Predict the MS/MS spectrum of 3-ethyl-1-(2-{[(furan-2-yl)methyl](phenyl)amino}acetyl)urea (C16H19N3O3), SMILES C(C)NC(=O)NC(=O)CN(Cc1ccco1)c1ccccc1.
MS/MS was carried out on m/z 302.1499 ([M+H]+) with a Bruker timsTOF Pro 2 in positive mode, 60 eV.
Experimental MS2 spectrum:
mz:81.034 ab:100 "C5H5O+"
mz:167.073 ab:16 "C12H9N+"
mz:106.065 ab:8 "C7H8N+"
mz:168.079 ab:8
mz:104.050 ab:6 "C7H6N+"
mz:130.065 ab:4 "C9H8N+"
mz:91.055 ab:4 "C7H7+"
mz:115.055 ab:3
Ion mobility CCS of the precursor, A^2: 169.4
